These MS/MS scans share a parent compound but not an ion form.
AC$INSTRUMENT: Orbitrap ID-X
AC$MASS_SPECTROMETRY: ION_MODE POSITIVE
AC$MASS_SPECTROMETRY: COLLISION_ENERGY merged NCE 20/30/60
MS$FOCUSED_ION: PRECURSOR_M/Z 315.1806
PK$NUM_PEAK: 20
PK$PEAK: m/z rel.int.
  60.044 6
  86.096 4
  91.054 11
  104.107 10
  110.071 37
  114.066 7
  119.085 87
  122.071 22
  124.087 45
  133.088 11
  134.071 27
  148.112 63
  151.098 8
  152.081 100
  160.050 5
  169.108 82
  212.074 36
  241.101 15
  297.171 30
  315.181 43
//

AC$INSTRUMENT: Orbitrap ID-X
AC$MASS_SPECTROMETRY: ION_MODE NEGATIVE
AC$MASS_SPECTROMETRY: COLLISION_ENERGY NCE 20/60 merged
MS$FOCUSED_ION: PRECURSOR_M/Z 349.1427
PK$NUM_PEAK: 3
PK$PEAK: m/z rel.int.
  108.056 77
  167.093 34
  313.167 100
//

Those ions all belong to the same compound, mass 314.1733 from 315.1806 as [M+H]+, 314.1733 from 349.1427 as [M+Cl]-.
- What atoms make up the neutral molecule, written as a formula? C17H22N4O2
- Main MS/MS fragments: from the [M+Cl]- precursor, 313.167 C17H21N4O2-, 167.093 C7H11N4O-, 108.056 C5H6N3-
- Any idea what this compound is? rac-2-(3,4-dimethylphenyl)-N-[(3R,4R)-4-(5-methyl-1H-1,2,4-triazol-3-yl)oxolan-3-yl]acetamide
- Which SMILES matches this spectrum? Cc1nc(C2COCC2NC(=O)Cc2ccc(C)c(C)c2)n[nH]1
